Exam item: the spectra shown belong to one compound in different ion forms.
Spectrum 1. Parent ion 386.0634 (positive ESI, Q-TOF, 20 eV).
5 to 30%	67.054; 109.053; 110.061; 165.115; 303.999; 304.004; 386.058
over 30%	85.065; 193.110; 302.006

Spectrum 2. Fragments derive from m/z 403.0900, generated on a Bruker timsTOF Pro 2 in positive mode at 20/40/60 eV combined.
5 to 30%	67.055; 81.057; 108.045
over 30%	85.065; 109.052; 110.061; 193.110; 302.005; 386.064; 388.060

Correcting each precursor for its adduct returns 385.0561 from 386.0634 as [M+H]+, 385.0562 from 403.0900 as [M+NH4]+.
{"formula": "C17H17ClFNO4S", "fragments": "from the [M+H]+ precursor, 302.006 C12H10ClFNO3S+, 193.110 C11H15NO2+, 165.115 C10H15NO+, 110.061 C6H8NO+, 85.065 C5H9O+", "name": "4-chloro-2-fluoro-N-{3-[(oxolan-2-yl)methoxy]phenyl}benzene-1-sulfonamide", "smiles": "O=S(=O)(Nc1cccc(OCC2CCCO2)c1)c1ccc(Cl)cc1F"}
